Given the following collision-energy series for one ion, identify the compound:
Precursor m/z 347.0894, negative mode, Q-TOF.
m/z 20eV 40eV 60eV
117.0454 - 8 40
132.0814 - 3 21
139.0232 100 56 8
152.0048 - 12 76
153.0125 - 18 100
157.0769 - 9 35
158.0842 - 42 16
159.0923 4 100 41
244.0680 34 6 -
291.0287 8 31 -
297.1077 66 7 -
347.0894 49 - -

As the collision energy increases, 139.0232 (C4H8FO2S-) gives way to 153.0125 (C6H5N2OS-) as the dominant ion.
Question: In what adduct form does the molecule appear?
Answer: [M-H]-
Question: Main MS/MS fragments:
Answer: 291.0287 C10H12FN2O3S2-; 153.0125 C6H5N2OS-; 152.0048 C6H4N2OS-; 139.0232 C4H8FO2S-
Question: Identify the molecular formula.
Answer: C14H21FN2O3S2
Question: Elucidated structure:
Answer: O=S(=O)(CCCCF)Nc1ccc(N=S2(=O)CCCC2)cc1
